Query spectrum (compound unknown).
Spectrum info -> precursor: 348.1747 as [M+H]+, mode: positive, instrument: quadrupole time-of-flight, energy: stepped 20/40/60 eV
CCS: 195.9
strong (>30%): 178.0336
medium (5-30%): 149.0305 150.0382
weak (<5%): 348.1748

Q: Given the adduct [M+H]+, what is the neutral mass? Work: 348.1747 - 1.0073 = 347.1674 Da.
Formula: C18H25N3O2S, +1.9 ppm, RDBE 8 (one of 51 candidates at 10 ppm).
Top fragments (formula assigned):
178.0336 C9H8NOS+, loss of C9H18N2O
150.0382 C8H8NS+, loss of C10H18N2O2
149.0305 C8H7NS+, loss of C10H19N2O2
Bond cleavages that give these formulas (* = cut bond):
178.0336 *Cc1ccc2c(c1)sc(=O)n2C
Output: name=N-cyclohexyl-3-{[(3-methyl-2-oxo-2,3-dihydro-1,3-benzothiazol-6-yl)methyl]amino}propanamide; formula=C18H25N3O2S; smiles=Cn1c(=O)sc2cc(CNCCC(=O)NC3CCCCC3)ccc21
